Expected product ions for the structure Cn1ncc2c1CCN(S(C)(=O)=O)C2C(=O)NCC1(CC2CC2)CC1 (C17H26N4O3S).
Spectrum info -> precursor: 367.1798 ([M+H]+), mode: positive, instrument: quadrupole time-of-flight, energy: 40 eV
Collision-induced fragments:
DOMINANT [>30%]: m/z 136.0876 214.0655 367.1812
INTERMEDIATE [5-30%]: m/z 109.0762 121.0767 134.0717 135.0788
MINOR [<5%]: m/z 216.0815
Collision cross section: 190.7
